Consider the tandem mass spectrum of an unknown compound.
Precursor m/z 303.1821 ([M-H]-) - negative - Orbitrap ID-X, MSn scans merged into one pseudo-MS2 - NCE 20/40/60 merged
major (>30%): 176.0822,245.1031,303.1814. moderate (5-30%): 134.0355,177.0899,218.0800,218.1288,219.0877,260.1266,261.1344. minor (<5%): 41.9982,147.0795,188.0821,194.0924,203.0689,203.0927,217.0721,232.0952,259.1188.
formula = C16H24N4O2
smiles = CCCn1c(=O)c2[nH]c(C3CCCC3)nc2n(CCC)c1=O
